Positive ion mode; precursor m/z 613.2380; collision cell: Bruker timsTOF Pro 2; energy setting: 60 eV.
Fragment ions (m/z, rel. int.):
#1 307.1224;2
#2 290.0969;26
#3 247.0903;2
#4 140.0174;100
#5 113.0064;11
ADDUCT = [2M+H]+
FORMULA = C14H18N4O2S
SMILES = NC(=O)c1csc(CNc2nnc(CC3CCCC3)o2)c1
